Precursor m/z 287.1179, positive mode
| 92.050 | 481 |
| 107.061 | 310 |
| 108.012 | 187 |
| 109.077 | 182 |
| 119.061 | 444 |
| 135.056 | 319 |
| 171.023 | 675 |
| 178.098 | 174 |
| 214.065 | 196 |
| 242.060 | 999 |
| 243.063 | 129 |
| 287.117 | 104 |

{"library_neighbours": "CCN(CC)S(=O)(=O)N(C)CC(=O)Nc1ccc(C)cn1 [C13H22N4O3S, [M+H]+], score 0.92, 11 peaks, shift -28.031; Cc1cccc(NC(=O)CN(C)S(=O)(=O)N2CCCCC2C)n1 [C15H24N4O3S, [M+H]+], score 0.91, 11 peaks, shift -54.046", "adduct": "[M+H]+", "candidate_formulas": "C13H19ClF4 (-1.8 ppm), C11H18N4O3S (+2.3 ppm), C11H18F4N2S (-7.2 ppm); 32 CHNOPSFCl formulas within 10 ppm", "formula": "C11H18N4O3S", "smiles": "Cc1ccc(NC(=O)CN(C)S(=O)(=O)N(C)C)nc1", "instrument": "Bruker timsTOF Pro 2", "collision_energy": "20/40/60 eV combined", "ccs": "161.3"}
